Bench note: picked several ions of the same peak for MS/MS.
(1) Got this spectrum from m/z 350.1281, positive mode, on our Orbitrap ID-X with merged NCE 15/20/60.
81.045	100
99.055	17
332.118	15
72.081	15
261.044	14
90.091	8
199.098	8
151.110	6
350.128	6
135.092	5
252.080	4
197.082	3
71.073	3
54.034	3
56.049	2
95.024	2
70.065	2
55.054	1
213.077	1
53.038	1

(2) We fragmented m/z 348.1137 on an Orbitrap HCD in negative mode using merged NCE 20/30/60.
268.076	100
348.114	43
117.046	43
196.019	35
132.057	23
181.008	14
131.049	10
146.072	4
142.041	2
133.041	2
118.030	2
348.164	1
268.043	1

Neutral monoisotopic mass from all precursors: 349.1208 from 350.1281 as [M+H]+, 349.1210 from 348.1137 as [M-H]-.
1. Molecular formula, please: C15H19N5O3S
2. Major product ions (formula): from the [M-H]- precursor, 268.076 C11H14N3O3S-; 196.019 C7H6N3O2S-; 181.008 C7H5N2O2S-; 117.046 C7H5N2-
3. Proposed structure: CC(C)(O)CNS(=O)(=O)c1ccc(C#N)cc1NCc1ccn[nH]1
